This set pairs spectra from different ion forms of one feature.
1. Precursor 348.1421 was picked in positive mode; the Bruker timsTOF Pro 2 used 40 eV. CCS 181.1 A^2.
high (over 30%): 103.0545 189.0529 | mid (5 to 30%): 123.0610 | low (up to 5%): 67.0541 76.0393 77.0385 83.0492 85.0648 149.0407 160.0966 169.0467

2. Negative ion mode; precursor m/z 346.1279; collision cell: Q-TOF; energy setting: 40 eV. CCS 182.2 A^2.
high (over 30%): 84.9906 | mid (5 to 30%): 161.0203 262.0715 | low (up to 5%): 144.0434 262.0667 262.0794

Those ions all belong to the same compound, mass 347.1348 from 348.1421 as [M+H]+; 347.1352 from 346.1279 as [M-H]-.
formula: C16H20F3NO4
fragments: from the [M-H]- precursor, 262.0715 C11H11F3NO3-, 84.9906 CF3O-
smiles: CC(NC(=O)COCC1CCOC1)c1ccc(OC(F)(F)F)cc1
name: 2-[(oxolan-3-yl)methoxy]-N-{1-[4-(trifluoromethoxy)phenyl]ethyl}acetamide
